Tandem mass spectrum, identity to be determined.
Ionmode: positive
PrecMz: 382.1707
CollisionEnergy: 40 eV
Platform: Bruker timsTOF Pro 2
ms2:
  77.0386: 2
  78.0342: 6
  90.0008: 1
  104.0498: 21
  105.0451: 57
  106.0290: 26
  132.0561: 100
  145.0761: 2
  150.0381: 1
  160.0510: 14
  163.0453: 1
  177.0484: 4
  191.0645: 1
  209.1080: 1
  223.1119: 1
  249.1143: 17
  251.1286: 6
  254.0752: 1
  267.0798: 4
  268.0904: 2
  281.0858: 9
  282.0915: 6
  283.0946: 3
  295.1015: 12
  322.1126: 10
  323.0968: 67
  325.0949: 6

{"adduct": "[M+H]+", "formula": "C20H23N5OS", "smiles": "Cc1ccc(-n2c(SCC(=O)NC(C)C)nnc2-c2cccnc2)c(C)c1"}
